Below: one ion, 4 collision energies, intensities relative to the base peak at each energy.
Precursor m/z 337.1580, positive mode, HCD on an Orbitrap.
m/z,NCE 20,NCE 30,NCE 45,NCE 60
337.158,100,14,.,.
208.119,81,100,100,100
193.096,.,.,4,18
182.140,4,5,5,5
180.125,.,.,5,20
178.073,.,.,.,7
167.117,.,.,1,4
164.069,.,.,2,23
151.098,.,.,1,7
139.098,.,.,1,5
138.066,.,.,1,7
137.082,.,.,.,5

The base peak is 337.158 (C15H19F2N6O+) when the collision energy is low and 208.119 (C9H14N5O+) when it is high.
1. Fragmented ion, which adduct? [M+H]+
2. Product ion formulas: 208.119 C9H14N5O+; 193.096 C8H11N5O+; 180.125 C8H14N5+; 164.069 C7H8N4O+
3. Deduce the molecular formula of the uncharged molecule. C15H18F2N6O
4. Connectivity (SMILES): N(C(=O)Nc1cc(F)cc(F)c1)c1cnc(N(C)C)nc1N(C)C
